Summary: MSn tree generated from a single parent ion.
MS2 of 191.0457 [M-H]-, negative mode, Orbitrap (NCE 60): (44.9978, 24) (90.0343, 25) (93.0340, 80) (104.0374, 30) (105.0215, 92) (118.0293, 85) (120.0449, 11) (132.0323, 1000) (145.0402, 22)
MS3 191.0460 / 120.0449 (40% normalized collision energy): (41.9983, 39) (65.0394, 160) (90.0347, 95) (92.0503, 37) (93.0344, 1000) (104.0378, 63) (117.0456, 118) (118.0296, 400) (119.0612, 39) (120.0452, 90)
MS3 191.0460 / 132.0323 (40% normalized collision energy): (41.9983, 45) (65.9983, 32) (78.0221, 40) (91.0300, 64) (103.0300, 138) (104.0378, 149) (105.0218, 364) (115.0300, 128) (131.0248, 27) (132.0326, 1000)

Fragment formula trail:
C9H7N2O3-, minus C2H3O2 gives C7H4N2O-
Question: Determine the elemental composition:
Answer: C9H8N2O3
Question: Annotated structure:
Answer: c1(O)cc(C(=O)O)cc2cnn(C)c12
